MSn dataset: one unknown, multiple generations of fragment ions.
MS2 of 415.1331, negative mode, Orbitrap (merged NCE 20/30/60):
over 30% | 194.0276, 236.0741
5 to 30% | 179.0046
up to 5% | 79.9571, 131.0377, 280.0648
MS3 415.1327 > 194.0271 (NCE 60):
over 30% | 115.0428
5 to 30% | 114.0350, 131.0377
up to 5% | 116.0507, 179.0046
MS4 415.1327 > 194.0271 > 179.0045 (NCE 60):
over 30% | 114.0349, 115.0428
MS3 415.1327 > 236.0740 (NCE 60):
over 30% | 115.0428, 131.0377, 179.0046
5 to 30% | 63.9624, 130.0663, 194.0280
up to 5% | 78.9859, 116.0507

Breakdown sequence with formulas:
C21H23N2O5S- -(C12H15NO3)-> C9H8NO2S- -(CH3)-> C8H5NO2S-
C21H23N2O5S- -(C9H9NO3)-> C12H14NO2S-
Adduct	[M-H]-
Formula	C21H24N2O5S
Smiles	CCCn1cc(S(=O)(=O)CC(=O)Nc2ccc(OC)cc2OC)c2ccccc21
